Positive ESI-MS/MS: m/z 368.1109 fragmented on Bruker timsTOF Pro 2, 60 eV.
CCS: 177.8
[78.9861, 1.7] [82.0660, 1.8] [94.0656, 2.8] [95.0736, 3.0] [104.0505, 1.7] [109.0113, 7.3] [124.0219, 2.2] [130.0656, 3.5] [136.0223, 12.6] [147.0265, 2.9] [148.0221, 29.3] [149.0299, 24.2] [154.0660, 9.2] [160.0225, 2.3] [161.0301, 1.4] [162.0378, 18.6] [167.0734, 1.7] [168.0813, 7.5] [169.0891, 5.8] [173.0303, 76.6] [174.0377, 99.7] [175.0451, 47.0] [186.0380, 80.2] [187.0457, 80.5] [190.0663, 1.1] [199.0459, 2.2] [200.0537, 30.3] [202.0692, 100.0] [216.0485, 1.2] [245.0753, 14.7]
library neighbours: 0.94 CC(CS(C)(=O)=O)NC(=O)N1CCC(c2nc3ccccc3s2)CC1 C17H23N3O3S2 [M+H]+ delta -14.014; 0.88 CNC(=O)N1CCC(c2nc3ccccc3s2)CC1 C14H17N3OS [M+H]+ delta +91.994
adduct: [M+H]+
formula: C16H21N3O3S2
fragments: 202.0692 C12H12NS+, 186.0380 C11H8NS+, 174.0377 C10H8NS+
name: 4-(1,3-benzothiazol-2-yl)-N-(2-methanesulfonylethyl)piperidine-1-carboxamide
smiles: c1ccc2nc(C3CCN(C(=O)NCCS(C)(=O)=O)CC3)sc2c1
